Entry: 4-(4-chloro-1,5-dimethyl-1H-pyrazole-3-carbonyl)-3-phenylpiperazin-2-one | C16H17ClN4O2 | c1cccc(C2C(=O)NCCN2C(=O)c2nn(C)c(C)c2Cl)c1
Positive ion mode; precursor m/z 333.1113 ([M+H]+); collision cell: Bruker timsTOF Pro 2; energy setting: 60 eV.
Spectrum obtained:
m/e,Int. %,label
87.996,8,
91.055,4,C7H7+
93.045,3,C5H5N2+
115.005,4,C4H4ClN2+
120.056,3,C6H6N3+
129.021,3,C5H6ClN2+
156.033,85,C6H7ClN3+
157.017,100,C6H6ClN2O+
CCS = 174.4
